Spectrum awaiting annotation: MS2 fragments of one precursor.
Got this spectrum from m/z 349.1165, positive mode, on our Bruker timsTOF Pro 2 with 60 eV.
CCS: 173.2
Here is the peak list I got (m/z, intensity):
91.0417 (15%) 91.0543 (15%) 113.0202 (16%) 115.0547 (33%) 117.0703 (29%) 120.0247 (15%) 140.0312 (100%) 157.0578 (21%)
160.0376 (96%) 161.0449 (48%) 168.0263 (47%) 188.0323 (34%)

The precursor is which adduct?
[M+H]+
So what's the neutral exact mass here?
348.1086
Precursor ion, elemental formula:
C18H16F3N2O2+
Which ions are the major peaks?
188.0323 C8H5F3NO+, 161.0449 C7H6F3N+, 160.0376 C7H5F3N+, 140.0312 C7H4F2N+, 120.0247 C7H3FN+, 117.0703 C9H9+, 115.0547 C9H7+, 91.0543 C7H7+
Formula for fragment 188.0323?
C8H5F3NO+
What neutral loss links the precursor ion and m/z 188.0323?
C10H11NO
Chemical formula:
C18H15F3N2O2
Hydrogen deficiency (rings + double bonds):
11
What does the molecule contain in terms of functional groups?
amide; benzene ring; pyridine; furan; trifluoromethyl
SMILES:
c1(C(F)(F)F)ccc(C(=O)NCCc2cc3ccccc3o2)c(C)n1
Molecule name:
N-[2-(1-benzofuran-2-yl)ethyl]-2-methyl-6-(trifluoromethyl)pyridine-3-carboxamide
